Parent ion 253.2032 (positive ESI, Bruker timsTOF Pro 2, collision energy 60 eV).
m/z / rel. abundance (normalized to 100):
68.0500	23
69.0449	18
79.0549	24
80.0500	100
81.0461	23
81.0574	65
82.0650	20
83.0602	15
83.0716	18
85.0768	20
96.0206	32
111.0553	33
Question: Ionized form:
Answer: [M+H]+
Question: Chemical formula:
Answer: C13H24N4O
Question: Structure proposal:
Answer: CCCCN(CCCC)C(=O)c1cnnn1CC
